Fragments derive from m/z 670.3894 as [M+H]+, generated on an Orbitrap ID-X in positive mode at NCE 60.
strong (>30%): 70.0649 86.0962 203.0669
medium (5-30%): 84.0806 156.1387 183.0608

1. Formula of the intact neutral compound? C35H49F2N7O4
2. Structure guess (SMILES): CCC(CC)(NC(=O)C(C)C)C(=O)NC(CCCN=C(N)N)C(=O)NC1(C(=O)NC(c2ccc(F)cc2)c2ccc(F)cc2)CCCC1
